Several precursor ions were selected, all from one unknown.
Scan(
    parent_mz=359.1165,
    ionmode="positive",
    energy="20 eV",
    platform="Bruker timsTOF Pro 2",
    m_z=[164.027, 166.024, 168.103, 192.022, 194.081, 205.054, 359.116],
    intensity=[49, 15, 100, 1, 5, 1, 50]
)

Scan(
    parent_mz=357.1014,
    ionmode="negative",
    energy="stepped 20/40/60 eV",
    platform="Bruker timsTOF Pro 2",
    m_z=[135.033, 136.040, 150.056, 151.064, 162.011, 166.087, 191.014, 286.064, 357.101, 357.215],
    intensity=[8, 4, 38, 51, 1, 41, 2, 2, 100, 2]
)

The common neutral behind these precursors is 358.1092 from 359.1165 as [M+H]+, 358.1087 from 357.1014 as [M-H]-.
1. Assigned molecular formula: C19H19ClN2O3
2. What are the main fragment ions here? from the [M-H]- precursor, 166.087 C9H12NO2-, 150.056 C8H8NO2-
3. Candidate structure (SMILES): COc1cc(OC)cc(N(C)C(=O)Cc2c[nH]c3ccc(Cl)cc23)c1
